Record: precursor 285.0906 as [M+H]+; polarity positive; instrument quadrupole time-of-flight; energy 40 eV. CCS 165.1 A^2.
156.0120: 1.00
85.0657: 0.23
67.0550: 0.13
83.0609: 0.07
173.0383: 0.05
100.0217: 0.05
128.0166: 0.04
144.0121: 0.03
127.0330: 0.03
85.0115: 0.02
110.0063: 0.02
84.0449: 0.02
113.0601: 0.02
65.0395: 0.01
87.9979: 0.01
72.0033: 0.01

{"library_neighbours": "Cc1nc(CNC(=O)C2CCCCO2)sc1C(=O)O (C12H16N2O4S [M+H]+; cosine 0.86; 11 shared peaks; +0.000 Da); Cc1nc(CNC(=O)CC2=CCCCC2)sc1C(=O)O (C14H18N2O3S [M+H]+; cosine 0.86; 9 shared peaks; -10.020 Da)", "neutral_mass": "284.0831", "formula": "C12H16N2O4S", "fragments": "156.0120 C6H6NO2S+, 85.0657 C5H9O+, 67.0550 C5H7+", "smiles": "Cc1nc(CNC(=O)C2CCCOC2)sc1C(=O)O"}
